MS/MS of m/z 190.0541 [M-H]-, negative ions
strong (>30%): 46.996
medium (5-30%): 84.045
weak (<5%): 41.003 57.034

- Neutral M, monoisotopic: 191.0616
- Formula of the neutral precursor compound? C7H13NO3S
- Which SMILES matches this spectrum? CSCCC(NC(C)=O)C(=O)O
- Which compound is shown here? N-Acetyl-L-methionine
- MS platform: Orbitrap ID-X
- Collision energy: 60% (normalized)
